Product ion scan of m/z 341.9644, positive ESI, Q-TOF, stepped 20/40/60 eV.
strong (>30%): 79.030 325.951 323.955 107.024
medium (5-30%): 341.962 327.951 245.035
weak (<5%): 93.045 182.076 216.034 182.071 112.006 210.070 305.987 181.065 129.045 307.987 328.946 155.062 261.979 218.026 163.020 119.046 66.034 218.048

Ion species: [M+H]+. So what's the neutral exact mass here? 340.9567. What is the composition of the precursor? C12H10BrClN3O2+. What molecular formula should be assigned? C12H9BrClN3O2. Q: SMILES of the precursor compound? COc1c(Br)cc(Cl)cc1NC(=O)c1cnccn1.
